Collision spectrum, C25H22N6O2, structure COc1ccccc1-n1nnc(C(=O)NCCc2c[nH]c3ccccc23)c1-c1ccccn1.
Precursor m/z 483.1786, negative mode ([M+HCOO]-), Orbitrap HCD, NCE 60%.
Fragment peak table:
44.9977 (100), 208.0644 (91), 117.0457 (24), 209.0720 (17), 41.9980 (10), 193.0768 (7), 191.0613 (5), 219.0685 (5)
